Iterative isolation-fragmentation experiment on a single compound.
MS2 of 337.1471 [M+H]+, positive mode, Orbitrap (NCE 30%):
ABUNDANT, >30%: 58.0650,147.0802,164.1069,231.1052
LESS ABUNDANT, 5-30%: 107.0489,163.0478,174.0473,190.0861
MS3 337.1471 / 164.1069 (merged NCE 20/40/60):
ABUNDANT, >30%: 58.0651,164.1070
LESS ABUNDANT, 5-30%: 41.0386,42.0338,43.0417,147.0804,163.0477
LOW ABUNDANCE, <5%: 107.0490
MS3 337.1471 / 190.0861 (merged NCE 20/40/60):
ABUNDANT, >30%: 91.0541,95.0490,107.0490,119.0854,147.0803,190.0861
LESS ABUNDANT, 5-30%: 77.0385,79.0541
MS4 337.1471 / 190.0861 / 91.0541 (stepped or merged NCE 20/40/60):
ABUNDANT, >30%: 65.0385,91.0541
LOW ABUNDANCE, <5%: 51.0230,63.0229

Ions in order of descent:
C16H19F2N4O2+, minus C6H5F2N3O gives C10H14NO+
C16H19F2N4O2+, minus C5H7F2N3 gives C11H12NO2+, minus C4H5NO2 gives C7H7+
Which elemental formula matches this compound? C16H18F2N4O2
Identify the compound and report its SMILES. CC1COc2ccccc2CN1C(=O)Nc1ccn(CC(F)F)n1
